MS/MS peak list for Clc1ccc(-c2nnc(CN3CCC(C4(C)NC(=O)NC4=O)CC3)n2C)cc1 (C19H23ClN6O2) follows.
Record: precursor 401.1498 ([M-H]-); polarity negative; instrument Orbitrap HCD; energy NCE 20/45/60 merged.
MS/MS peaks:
DOMINANT (> 30 %): 41.9981	401.1501. INTERMEDIATE (5–30 %): 111.0197	112.0276	210.1248	343.0871. MINOR (≤ 5 %): 113.0354	126.0432	208.1089.
